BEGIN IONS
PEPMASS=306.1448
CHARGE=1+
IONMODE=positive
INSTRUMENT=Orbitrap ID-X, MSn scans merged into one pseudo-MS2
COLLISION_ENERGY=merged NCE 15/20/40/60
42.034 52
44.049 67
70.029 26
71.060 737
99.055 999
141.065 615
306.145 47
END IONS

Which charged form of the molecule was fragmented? [M+H]+. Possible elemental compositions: C15H19N3O4 (-0.1 ppm), C7H21ClFN7O3 (-1.0 ppm), C11H23F3NO3P (+2.5 ppm); 14 CHNOPSFCl formulas within 5 ppm. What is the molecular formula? C15H19N3O4. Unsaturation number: 8. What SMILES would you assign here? CCOC(=O)c1ccccc1NC(=O)CC1NCCNC1=O. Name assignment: Ethyl 2-[[2-(3-oxopiperazin-2-yl)acetyl]amino]benzoate.
